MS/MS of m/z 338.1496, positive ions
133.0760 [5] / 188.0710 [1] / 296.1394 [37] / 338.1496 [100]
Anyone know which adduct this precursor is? [M+H]+
Monoisotopic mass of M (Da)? 337.1426
Candidate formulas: C19H19N3O3 (-0.9 ppm), C14H20ClN7O (+1.6 ppm), C14H28ClN3S2 (+3.0 ppm); 23 CHNOPSFCl formulas within 5 ppm
Empirical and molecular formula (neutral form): C19H19N3O3
What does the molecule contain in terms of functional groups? amide, aniline nitrogen, benzene ring
Exam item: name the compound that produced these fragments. Talampanel
Proposed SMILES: CC(=O)N1N=C(c2ccc(N)cc2)c2cc3c(cc2CC1C)OCO3
MS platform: Orbitrap ID-X
Energy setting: NCE 20%
